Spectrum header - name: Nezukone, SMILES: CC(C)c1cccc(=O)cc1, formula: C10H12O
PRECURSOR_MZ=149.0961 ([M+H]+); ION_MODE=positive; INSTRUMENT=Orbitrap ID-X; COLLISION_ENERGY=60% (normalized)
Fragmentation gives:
- Abundant (> 30 %): 79.0540 [C6H7+], 91.0541 [C7H7+], 95.0490, 105.0698 [C8H9+], 107.0490 [C7H7O+], 133.0648 [C9H9O+]
- Less abundant (5–30 %): 53.0385, 55.0177, 55.0541, 77.0384 [C6H5+], 78.0462 [C6H6+], 94.0412, 103.0541 [C8H7+], 105.0334 [C7H5O+], 106.0412 [C7H6O+], 115.0541 [C9H7+], 117.0698 [C9H9+], 119.0490 [C8H7O+], 134.0726 [C9H10O+]
